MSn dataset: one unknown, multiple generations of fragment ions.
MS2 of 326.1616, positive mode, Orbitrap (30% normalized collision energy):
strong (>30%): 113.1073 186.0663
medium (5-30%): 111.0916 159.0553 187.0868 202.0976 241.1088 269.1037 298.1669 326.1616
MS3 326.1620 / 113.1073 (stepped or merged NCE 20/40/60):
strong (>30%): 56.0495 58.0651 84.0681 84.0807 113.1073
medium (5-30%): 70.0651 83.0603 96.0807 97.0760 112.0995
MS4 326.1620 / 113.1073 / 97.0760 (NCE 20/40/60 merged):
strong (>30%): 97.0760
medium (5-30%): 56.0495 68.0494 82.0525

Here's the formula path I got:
C17H20N5O2+, minus C11H7N3O2 gives C6H13N2+, minus CH4 gives C5H9N2+
{"adduct": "[M+H]+", "formula": "C17H19N5O2", "smiles": "Cc1ccc(-n2cnnc2)c(C(=O)N2CCN(C3CC3)C(=O)C2)c1"}
